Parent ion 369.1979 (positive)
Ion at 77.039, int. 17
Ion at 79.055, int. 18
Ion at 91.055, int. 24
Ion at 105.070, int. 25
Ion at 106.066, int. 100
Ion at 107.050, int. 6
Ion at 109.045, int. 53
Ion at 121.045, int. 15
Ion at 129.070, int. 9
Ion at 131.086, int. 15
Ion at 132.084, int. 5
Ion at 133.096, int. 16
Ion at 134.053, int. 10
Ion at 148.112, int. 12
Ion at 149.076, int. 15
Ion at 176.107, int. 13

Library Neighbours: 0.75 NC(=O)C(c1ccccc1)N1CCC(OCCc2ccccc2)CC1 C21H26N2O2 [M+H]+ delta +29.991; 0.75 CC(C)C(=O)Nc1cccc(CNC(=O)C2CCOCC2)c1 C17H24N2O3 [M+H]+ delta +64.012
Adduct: [M+H]+
Formula: C22H25FN2O2
Smiles: CC(C)C(=O)Nc1cccc(CNC(=O)C2(c3cccc(F)c3)CCC2)c1
Instrument: Bruker timsTOF Pro 2
Collision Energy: 60 eV
Ccs: 187.2
